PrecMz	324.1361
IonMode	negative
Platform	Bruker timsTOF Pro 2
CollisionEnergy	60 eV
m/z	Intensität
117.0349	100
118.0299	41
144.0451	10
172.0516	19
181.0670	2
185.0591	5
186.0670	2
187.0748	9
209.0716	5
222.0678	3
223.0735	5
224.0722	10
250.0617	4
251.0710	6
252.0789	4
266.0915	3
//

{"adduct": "[M-H]-", "neutral_mass": "325.1426", "candidate_formulas": "C18H19N3O3 (+2.3 ppm), C16H21F2N3S (+2.9 ppm), C15H23N3O3S (-8.1 ppm), C16H18F3N3O (+9.8 ppm); 38 CHNOPSFCl formulas within 10 ppm", "formula": "C18H19N3O3", "fragments": "172.0516 C9H6N3O-, 144.0451 C9H6NO-, 118.0299 C7H4NO-", "smiles": "COc1ccc(-c2cc(N(C)C(=O)c3cc(C)oc3C)n[nH]2)cc1"}
